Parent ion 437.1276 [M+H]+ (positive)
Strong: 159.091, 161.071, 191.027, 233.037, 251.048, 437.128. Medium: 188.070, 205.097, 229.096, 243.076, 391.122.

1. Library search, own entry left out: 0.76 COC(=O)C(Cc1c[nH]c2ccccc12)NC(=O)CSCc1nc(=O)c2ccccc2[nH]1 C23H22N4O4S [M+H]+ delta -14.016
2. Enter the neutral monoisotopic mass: 436.1205
3. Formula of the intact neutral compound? C22H20N4O4S
4. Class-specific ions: 159.091 = tryptophan immonium
5. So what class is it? Organic acids and derivatives > Carboxylic acids and derivatives
6. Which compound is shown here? rac-(2S)-3-(1H-indol-3-yl)-2-[3-[(4-oxo-3H-quinazolin-2-yl)sulfanyl]propanoylamino]propanoic acid
7. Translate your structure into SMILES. O=C(CCSc1nc(=O)c2ccccc2[nH]1)NC(Cc1c[nH]c2ccccc12)C(=O)O
8. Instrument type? Orbitrap ID-X
9. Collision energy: NCE 20
